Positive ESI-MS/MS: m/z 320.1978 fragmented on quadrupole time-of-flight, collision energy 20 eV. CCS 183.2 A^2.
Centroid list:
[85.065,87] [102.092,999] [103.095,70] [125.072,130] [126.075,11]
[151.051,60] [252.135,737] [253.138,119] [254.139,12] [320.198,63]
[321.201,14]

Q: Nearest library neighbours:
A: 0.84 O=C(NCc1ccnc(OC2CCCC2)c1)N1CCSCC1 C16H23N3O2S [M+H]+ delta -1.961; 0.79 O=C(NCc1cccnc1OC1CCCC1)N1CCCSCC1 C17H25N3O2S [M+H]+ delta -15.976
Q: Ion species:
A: [M+H]+
Q: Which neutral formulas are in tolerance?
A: C10H25N9OS (+0.8 ppm), C17H25N3O3 (+2.9 ppm), C12H23F2N7O (-8.4 ppm); 17 CHNOPSFCl formulas within 10 ppm
Q: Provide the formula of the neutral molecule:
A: C17H25N3O3
Q: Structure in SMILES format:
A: O=C(NCc1ccnc(OC2CCCC2)c1)NCC1CCCO1
Q: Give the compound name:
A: 1-{[2-(cyclopentyloxy)pyridin-4-yl]methyl}-3-[(oxolan-2-yl)methyl]urea
